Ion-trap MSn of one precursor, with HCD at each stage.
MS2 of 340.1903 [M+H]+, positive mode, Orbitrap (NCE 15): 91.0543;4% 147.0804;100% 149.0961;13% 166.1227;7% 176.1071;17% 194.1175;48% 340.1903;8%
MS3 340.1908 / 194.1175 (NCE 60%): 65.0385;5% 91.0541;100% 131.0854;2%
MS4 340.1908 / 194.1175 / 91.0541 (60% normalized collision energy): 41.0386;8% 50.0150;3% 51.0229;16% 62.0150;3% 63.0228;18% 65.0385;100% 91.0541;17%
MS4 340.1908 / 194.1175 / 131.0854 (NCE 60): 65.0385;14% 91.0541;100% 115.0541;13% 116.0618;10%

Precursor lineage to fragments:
C21H26NO3+, minus C10H10O gives C11H16NO2+, minus C4H9NO2 gives C7H7+
C21H26NO3+, minus C10H10O gives C11H16NO2+, minus CH5NO2 gives C10H11+
Formula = C21H25NO3
Smiles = CC(O)(CCc1ccccc1)C(=O)NC1CCCOc2ccccc21
